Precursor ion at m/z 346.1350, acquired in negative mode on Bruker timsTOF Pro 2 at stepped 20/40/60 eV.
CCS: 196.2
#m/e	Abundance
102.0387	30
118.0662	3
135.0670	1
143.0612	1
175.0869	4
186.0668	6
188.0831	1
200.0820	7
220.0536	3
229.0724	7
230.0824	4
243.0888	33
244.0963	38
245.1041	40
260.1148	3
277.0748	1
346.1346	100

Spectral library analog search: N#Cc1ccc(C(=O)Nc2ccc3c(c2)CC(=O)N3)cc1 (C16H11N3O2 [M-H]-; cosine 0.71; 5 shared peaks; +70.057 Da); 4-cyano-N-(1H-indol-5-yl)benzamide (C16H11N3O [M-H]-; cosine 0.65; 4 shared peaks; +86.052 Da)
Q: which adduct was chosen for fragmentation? [M-H]-
Candidate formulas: C16H21N5O2S (+2.0 ppm), C11H22ClN9S (+4.4 ppm), C15H25NO6S (+5.8 ppm); 64 CHNOPSFCl formulas within 10 ppm
What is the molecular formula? C16H21N5O2S
For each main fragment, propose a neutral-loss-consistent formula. 200.0820 C11H10N3O-, 186.0668 C10H8N3O-, 175.0869 C10H11N2O-, 118.0662 C8H8N-
Structure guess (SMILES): O=C(NC)c1ccc(CN(C)C(=O)Nc2nnc(C(C)C)s2)cc1
Molecule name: N-methyl-4-{[methyl({[5-(propan-2-yl)-1,3,4-thiadiazol-2-yl]carbamoyl})amino]methyl}benzamide
